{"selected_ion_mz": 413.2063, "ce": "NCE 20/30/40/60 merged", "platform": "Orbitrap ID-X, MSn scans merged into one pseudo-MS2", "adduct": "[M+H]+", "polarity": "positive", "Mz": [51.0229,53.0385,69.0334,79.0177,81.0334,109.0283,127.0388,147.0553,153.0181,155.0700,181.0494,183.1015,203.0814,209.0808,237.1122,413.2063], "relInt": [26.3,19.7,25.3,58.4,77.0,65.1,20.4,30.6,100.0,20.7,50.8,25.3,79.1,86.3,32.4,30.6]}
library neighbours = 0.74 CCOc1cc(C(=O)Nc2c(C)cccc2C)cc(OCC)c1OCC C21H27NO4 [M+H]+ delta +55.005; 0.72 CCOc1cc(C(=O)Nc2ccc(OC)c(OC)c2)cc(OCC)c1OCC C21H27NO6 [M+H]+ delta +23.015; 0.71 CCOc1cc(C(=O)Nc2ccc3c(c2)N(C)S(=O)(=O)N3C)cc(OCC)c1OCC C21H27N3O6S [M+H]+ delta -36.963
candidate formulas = C19H32F3O4P (0.0 ppm), C13H26F2N8O5 (-1.0 ppm), C23H28N2O5 (-1.9 ppm), C10H27F3N8O6 (-3.7 ppm); 49 CHNOPSFCl formulas within 5 ppm
formula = C23H28N2O5
fragments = 237.1122 C13H17O4+, 209.0808 C11H13O4+, 203.0814 C11H11N2O2+
rdbe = 11
groups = amide; lactam; benzene ring
smiles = CCOc1cc(C(=O)Nc2cccc(N3CCCC3=O)c2)cc(OCC)c1OCC
name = 3,4,5-triethoxy-N-[3-(2-oxopyrrolidin-1-yl)phenyl]benzamide
